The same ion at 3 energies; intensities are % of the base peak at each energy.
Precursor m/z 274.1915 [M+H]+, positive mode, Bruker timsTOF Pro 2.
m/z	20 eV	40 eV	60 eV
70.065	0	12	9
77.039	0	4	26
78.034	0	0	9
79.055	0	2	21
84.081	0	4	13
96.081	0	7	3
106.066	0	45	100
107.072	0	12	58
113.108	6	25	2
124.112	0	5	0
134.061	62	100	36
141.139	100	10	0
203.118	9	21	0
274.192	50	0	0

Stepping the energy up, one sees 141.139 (C8H17N2+) lose its lead to 106.066 (C7H8N+).
FRAGMENTS: 203.118 C12H15N2O+, 141.139 C8H17N2+, 134.061 C8H8NO+, 113.108 C6H13N2+, 107.072 C7H9N+, 106.066 C7H8N+, 84.081 C5H10N+, 79.055 C6H7+
FORMULA: C16H23N3O
SMILES: N1(C(=O)Cc2cnccc2C)CCC(N2CCCC2)C1
NAME: 1-{[1,3'-bipyrrolidin]-1'-yl}-2-(4-methylpyridin-3-yl)ethan-1-one
